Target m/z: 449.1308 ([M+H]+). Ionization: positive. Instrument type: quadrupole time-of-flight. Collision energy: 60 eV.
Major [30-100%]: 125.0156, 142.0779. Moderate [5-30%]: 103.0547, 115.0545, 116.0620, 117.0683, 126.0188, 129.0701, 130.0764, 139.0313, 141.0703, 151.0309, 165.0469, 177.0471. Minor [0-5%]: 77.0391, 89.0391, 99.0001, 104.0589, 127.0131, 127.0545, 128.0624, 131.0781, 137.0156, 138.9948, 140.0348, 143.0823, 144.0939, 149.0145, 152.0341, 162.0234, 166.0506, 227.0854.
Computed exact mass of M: 448.1224. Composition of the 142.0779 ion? C11H10+. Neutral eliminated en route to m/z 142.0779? C11H16ClN2O4S. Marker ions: 125.0156 = chlorobenzyl. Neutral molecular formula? C22H25ClN2O4S. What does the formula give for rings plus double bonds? 11. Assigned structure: CNS(=O)(=O)c1cccc2c1CCN(C(=O)C1(c3ccccc3Cl)CCOCC1)C2.
